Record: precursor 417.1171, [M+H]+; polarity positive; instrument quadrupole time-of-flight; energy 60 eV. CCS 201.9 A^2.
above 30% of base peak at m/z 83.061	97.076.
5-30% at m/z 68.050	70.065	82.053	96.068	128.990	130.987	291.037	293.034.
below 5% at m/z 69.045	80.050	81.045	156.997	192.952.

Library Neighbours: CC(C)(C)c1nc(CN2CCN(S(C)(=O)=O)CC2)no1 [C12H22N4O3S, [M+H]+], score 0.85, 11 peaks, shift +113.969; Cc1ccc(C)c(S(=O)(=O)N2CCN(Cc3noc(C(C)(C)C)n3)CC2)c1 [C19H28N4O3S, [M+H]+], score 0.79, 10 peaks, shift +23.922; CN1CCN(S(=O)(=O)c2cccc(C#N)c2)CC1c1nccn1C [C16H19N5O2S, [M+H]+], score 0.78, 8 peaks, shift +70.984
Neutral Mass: 416.1085
Formula: C17H22ClFN4O3S
Name: 1-[(5-tert-butyl-1,2,4-oxadiazol-3-yl)methyl]-4-(3-chloro-4-fluorobenzenesulfonyl)piperazine
Smiles: CC(C)(C)c1nc(CN2CCN(S(=O)(=O)c3ccc(F)c(Cl)c3)CC2)no1
